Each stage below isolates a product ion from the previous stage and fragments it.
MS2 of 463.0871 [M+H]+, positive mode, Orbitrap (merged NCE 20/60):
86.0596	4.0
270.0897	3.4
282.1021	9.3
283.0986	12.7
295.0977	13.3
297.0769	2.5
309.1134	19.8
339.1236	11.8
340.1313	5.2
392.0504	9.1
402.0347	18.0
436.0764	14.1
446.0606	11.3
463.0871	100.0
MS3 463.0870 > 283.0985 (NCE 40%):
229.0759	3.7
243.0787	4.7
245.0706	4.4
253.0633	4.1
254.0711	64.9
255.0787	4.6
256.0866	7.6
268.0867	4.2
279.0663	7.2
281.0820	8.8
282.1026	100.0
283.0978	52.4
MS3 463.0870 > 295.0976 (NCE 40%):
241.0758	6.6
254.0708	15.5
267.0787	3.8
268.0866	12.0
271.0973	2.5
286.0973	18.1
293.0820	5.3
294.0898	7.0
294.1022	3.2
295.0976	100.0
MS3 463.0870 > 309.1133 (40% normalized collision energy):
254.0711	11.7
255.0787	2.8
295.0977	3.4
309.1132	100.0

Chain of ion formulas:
C22H20BrN6O+ -(C4H9BrN2O)-> C18H11N4+
FORMULA	C22H19BrN6O
SMILES	Nc1ncnc2nc(-c3ccc(N4CCOCC4)nc3)cc(-c3cccc(Br)c3)c12
